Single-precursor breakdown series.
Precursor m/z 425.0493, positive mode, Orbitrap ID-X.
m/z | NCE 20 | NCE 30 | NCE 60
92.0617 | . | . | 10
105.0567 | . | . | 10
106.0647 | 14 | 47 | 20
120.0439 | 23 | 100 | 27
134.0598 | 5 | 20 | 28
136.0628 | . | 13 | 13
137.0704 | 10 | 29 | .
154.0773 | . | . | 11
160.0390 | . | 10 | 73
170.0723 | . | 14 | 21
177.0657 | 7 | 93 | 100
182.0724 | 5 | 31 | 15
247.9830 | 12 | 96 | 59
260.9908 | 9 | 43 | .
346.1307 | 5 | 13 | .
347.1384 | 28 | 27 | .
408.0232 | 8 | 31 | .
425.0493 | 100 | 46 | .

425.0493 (C21H18BrN2O3+) dominates at low energy and 177.0657 (C9H9N2O2+) at high energy.
ADDUCT: [M+H]+
FRAGMENTS: 408.0232 C21H15BrNO3+; 346.1307 C21H18N2O3+; 260.9908 C13H10BrO+; 247.9830 C12H9BrO+; 182.0724 C13H10O+; 177.0657 C9H9N2O2+; 170.0723 C12H10O+; 160.0390 C9H6NO2+
FORMULA: C21H17BrN2O3
SMILES: NC(=O)c1ccc(NC(=O)COc2ccc(-c3ccccc3)cc2Br)cc1
